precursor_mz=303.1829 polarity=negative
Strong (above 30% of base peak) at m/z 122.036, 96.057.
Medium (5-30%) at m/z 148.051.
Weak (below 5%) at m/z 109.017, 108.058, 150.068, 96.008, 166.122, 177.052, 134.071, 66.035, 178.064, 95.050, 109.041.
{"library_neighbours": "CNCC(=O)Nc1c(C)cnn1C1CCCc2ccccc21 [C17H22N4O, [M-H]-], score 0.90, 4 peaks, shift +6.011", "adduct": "[M-H]-", "formula": "C16H24N4O2", "fragments": "148.051 C7H6N3O-, 122.036 C5H4N3O-, 108.058 C5H6N3-, 96.057 C4H6N3-", "smiles": "Cc1cc(NC(=O)C2CC(=O)N(C3CCCCCC3)C2)[nH]n1", "name": "1-cycloheptyl-N-(3-methyl-1H-pyrazol-5-yl)-5-oxopyrrolidine-3-carboxamide", "instrument": "Bruker timsTOF Pro 2", "collision_energy": "60 eV", "ccs": "184.3"}
